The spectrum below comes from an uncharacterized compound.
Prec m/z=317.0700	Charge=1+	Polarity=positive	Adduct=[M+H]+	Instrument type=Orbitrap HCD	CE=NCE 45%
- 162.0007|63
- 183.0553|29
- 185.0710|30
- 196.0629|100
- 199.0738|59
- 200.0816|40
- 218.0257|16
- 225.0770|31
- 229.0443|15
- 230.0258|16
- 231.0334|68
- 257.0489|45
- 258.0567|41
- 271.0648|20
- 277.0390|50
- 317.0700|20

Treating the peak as [M+H]+ leaves a neutral of 317.0700 - 1.0073 = 316.0627 Da.
37 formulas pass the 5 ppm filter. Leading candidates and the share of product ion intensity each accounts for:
C14H12N4O3S -0.9 ppm, 98%
C10H16F3N2O2PS +1.6 ppm, 80%
C9H13ClN8OS +1.8 ppm, 97%
C11H10F2N4O5 +2.5 ppm, 62%
C7H18ClN6O2PS -3.4 ppm, 81%
Flag: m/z 271.0648 has no C9H13ClN8OS-derived formula; C14H12N4O3S gives C13H11N4OS+.
Best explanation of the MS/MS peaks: C14H12N4O3S (-0.9 ppm, RDBE 11).
Explaining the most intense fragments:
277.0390 C11H9N4O3S+, loss of C3H4
271.0648 C13H11N4OS+, loss of formic acid (or H2O + CO) (CH2O2)
257.0489 C12H9N4OS+, loss of acetic acid (C2H4O2)
231.0334 C10H7N4OS+, loss of C4H6O2
225.0770 C12H9N4O+, loss of C2H4O2S
Suggested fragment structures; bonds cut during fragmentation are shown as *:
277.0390 *n1c(=O)c2ccccc2n2c(SCC(=O)O)nnc12
271.0648 *CSc1nnc2n(CC=C)c(=O)c3ccccc3n12
257.0489 *Sc1nnc2n(CC=C)c(=O)c3ccccc3n12
225.0770 *c1nnc2n(CC=C)c(=O)c3ccccc3n12
We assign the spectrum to [(4-allyl-5-oxo-4,5-dihydro[1,2,4]triazolo[4,3-a]quinazolin-1-yl)thio]acetic acid, formula C14H12N4O3S, SMILES C=CCn1c(=O)c2ccccc2n2c(SCC(=O)O)nnc12.
